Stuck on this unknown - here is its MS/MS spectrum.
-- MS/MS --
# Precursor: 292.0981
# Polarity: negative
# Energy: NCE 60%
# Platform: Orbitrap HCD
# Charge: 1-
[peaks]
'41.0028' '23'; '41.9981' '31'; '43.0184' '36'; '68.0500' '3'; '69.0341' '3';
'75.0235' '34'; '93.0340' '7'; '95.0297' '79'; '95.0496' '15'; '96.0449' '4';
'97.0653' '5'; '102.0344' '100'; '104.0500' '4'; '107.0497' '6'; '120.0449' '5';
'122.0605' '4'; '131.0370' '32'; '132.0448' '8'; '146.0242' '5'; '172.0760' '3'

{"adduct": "[M-H]-", "formula": "C15H16FNO4", "smiles": "O1C2CCC1C(C(=O)NC(C(=O)O)c1ccccc1F)C2"}
